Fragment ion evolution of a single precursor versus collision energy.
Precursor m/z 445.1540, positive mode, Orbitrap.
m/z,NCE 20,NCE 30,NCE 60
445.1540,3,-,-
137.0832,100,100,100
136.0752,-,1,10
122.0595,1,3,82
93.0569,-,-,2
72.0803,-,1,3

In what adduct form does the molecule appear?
[M+H]+
Peak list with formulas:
136.0752 C8H10NO+; 122.0595 C7H8NO+
Chemical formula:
C21H24N4O5S
Library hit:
N-(4-METHOXY-2-METHYLPHENYL)-2-METHYL-5-[4-(PYRROLIDINE-1-CARBONYL)-1H-PYRAZOL-5-YL]FURAN-3-SULFONAMIDE
Structural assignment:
COc1ccc(NS(=O)(=O)c2cc(-c3[nH]ncc3C(=O)N3CCCC3)oc2C)c(C)c1
